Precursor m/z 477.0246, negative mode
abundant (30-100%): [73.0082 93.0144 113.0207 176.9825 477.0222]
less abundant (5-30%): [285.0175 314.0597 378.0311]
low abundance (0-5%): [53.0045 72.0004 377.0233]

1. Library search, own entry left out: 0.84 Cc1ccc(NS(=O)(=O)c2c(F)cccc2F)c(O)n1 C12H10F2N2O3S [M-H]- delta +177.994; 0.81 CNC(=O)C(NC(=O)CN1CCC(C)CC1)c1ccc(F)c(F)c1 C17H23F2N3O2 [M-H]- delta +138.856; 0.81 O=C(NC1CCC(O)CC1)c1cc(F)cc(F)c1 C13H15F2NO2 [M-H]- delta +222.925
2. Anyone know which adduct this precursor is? [M-H]-
3. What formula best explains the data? C20H13ClF2N4O4S
4. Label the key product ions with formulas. 176.9825 C6H3F2O2S-; 113.0207 C6H3F2-; 93.0144 C6H2F-; 73.0082 C6H-; 72.0004 C6-
5. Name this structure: PI3K/mTOR Inhibitor-2
6. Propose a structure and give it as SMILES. COc1ncc(-c2ccc3ncc(Cl)c(=O)n3c2)cc1NS(=O)(=O)c1ccc(F)cc1F
7. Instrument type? Orbitrap ID-X, MSn scans merged into one pseudo-MS2
8. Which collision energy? NCE 20/40/45/60 merged
